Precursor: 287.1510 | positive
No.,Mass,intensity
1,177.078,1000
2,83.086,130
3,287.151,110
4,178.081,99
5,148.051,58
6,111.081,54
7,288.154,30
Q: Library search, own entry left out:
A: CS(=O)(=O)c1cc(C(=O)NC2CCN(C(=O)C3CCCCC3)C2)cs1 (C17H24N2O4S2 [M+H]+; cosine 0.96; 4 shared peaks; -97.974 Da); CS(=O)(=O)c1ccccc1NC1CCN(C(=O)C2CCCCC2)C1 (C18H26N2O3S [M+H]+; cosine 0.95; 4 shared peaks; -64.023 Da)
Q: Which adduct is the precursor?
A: [M+H]+
Q: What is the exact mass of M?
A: 286.1430
Q: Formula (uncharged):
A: C15H18N4O2
Q: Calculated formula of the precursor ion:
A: C15H19N4O2+
Q: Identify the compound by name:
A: 3,3-dimethyl-N-{[3-(pyridin-2-yl)-1,2,4-oxadiazol-5-yl]methyl}cyclobutane-1-carboxamide
Q: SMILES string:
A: CC1(C)CC(C(=O)NCc2nc(-c3ccccn3)no2)C1
Q: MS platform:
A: Bruker timsTOF Pro 2
Q: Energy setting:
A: 20 eV
Q: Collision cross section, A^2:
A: 175.5
